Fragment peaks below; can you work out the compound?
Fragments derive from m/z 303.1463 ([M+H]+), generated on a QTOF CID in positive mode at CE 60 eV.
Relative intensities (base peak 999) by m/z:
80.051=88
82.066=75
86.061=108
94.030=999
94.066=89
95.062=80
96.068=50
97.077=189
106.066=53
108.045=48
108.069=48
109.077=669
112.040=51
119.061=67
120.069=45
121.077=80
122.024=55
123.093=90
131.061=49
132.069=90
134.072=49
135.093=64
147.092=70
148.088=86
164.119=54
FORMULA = C15H18N4O3
SMILES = Cc1nn(C)cc1C1OCCC1NC(=O)c1ncccc1O
NAME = N-[(2R,3S)-2-(1,3-dimethyl-1H-pyrazol-4-yl)oxolan-3-yl]-3-hydroxypyridine-2-carboxamide
